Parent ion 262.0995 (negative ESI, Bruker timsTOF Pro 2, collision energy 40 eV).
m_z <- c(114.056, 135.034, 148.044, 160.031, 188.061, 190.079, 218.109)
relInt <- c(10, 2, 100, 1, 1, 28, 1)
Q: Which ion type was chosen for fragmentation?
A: [M-H]-
Q: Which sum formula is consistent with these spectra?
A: C13H14FN3O2
Q: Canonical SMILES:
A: O=C(O)C1CCCN1Cc1nc2c(F)cccc2[nH]1
